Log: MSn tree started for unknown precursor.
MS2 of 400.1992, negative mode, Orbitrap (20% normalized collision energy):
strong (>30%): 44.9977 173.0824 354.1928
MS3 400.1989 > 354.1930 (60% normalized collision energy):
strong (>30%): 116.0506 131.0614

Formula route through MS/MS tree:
C20H26N5O4- -(CH2O2)-> C19H24N5O2-
Question: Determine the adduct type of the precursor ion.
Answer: [M+HCOO]-
Question: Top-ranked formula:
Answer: C19H25N5O2
Question: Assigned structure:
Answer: C1(NC(=O)Cn2nnc(-c3ccc(C)cc3)n2)CCCC12CCOCC2
